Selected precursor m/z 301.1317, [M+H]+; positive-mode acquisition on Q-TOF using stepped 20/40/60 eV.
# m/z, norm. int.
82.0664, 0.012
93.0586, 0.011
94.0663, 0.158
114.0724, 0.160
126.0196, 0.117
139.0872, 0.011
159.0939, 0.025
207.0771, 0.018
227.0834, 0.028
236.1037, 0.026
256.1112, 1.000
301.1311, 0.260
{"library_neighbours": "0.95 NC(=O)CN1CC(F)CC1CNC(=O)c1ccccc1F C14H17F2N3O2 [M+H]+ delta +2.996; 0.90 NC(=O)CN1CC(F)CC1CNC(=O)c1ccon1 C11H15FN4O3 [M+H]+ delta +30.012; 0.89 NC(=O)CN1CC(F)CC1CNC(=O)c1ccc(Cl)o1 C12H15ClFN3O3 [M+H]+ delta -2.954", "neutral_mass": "300.1234", "formula": "C12H17FN4O4", "smiles": "N1(CC(N)=O)CC(F)CC1CNC(=O)c1cc(OC)no1"}
